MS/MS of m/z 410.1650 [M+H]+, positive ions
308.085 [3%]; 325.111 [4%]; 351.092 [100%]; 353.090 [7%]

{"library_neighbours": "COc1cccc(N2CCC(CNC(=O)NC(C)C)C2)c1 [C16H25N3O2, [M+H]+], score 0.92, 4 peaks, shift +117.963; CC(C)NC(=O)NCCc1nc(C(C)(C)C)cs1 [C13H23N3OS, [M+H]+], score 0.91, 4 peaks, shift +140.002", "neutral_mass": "409.1572", "candidate_formulas": "C16H26F2N3O5P (-0.2 ppm), C21H23N5O2S (+1.2 ppm), C18H24ClF4N3O (+8.1 ppm); 137 CHNOPSFCl formulas within 10 ppm", "formula": "C21H23N5O2S", "smiles": "Cc1cccc(-c2nnc(SCC(=O)NC(=O)NC(C)C)n2-c2ccccc2)c1", "instrument": "Bruker timsTOF Pro 2", "collision_energy": "20 eV", "ccs": "205.0"}
